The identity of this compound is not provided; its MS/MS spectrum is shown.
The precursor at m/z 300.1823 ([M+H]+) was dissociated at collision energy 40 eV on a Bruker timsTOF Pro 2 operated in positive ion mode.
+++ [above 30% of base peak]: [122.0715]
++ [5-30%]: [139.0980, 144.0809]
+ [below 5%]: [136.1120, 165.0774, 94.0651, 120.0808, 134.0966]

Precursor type [M+H]+; M(neutral) = 300.1823 - 1.0073 = 299.1750 Da.
Note: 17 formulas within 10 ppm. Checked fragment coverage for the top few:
C16H21N5O +1.4 ppm, 100%
C13H22FN5O2 -2.4 ppm, 96%
C15H25NO5 +5.9 ppm, 96%
Top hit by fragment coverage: C16H21N5O [+1.4 ppm, RDBE 9]
Product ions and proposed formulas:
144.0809 C10H10N+, loss of C6H12N4O
139.0980 C6H11N4+, loss of C10H11NO
136.1120 C9H14N+, loss of C7H8N4O
122.0715 C6H8N3+, loss of C10H14N2O
This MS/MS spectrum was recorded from CC(C)c1ccccc1NC(=O)NC1CCCn2ncnc21, which has the formula C16H21N5O.
